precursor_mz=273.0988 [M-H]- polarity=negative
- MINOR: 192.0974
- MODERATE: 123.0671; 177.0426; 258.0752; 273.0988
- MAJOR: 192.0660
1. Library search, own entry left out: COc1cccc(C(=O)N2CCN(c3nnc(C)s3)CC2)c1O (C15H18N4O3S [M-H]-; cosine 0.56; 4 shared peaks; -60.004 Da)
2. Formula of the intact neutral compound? C13H14N4O3
3. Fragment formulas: 258.0752 C12H10N4O3-; 192.0660 C10H10NO3-; 123.0671 C5H7N4-
4. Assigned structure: COc1ccc(O)c(C(=O)N2CCn3cnnc3C2)c1
5. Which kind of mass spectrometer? Orbitrap ID-X
6. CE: NCE 20%
